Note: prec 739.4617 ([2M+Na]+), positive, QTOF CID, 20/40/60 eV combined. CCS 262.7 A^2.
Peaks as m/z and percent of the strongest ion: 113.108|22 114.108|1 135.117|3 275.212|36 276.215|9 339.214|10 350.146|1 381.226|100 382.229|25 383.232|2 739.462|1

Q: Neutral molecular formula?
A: C20H30N4O2
Q: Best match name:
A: 1-(adamantane-2-carbonyl)-4-[(5-methyl-1,2,4-oxadiazol-3-yl)methyl]-1,4-diazepane
Q: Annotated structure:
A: Cc1nc(CN2CCCN(C(=O)C3C4CC5CC(C4)CC3C5)CC2)no1
